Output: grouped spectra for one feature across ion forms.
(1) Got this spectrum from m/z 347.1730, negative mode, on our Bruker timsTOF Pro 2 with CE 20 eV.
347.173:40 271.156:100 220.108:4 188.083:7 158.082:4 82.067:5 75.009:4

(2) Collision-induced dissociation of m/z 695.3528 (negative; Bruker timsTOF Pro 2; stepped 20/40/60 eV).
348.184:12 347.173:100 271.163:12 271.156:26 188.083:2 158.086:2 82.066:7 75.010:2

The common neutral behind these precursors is 348.1803 from 347.1730 as [M-H]-; 348.1800 from 695.3528 as [2M-H]-.
- What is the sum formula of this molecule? C17H24N4O4
- Fragmentation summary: from the [M-H]- precursor, 271.156 C15H19N4O-; 188.083 C10H10N3O-; 158.082 C7H12NO3-; 82.067 C5H8N-
- Best-matching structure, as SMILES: COCC1(C(=O)O)CCCN1C(=O)C1CCN(c2cnccn2)CC1
